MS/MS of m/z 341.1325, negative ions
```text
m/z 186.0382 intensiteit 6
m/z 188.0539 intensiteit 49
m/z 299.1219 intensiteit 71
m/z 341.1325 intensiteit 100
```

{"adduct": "[M-H]-", "neutral_mass": "342.1402", "formula": "C19H22N2O2S", "precursor_ion": "C19H21N2O2S-", "groups": "amide; benzene ring; piperidine; thiophene", "smiles": "CC(=O)N1CCC(C(=O)Nc2cccc(-c3sccc3C)c2)CC1", "instrument": "Bruker timsTOF Pro 2", "collision_energy": "20/40/60 eV combined", "ccs": "214.1"}
